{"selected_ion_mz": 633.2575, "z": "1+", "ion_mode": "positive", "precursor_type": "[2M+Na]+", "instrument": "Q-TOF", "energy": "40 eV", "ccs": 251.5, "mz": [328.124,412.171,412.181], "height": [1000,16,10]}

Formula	C16H17F2N3O
